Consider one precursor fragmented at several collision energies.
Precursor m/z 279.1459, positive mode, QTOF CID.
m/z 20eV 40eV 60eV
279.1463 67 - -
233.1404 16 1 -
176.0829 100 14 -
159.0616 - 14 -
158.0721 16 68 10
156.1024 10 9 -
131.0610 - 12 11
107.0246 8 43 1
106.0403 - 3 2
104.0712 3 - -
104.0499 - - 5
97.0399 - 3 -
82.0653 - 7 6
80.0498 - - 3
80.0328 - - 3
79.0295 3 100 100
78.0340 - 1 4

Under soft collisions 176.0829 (C9H10N3O+) leads; under hard collisions 79.0295 (C4H3N2+) leads.
1. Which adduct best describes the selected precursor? [M+H]+
2. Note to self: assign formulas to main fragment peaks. 233.1404 C12H17N4O+, 176.0829 C9H10N3O+, 158.0721 C9H8N3+, 107.0246 C5H3N2O+, 79.0295 C4H3N2+
3. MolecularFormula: C13H18N4O3
4. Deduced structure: O=C(NC1CC(N(CC)CC(=O)O)C1)c1cnccn1
